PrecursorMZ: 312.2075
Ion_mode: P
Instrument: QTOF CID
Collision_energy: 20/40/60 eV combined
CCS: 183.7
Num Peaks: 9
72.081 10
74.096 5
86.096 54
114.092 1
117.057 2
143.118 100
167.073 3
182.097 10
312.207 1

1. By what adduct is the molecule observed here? [M+H]+
2. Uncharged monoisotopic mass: 311.1998
3. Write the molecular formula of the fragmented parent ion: C19H26N3O+
4. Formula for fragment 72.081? C4H10N+
5. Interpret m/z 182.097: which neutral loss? C6H14N2O
6. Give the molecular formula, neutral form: C19H25N3O
7. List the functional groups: amide; tertiary amine; benzene ring; indole
8. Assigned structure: CCN(CC)C(=O)CN1CC=C(c2c[nH]c3ccccc23)CC1
9. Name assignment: N,N-diethyl-2-[4-(1H-indol-3-yl)-1,2,3,6-tetrahydropyridin-1-yl]acetamide
